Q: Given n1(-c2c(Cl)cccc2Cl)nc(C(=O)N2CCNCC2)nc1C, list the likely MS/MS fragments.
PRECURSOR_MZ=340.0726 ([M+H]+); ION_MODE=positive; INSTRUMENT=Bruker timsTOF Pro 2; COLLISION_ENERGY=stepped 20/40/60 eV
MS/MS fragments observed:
[340.073, 999]|[253.990, 640]|[184.967, 413]|[253.005, 297]|[297.031, 265]|[132.961, 208]|[144.961, 101]|[172.967, 74]|[212.962, 53]|[156.961, 39]|[211.978, 34]|[322.063, 29]
CCS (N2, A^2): 172.8
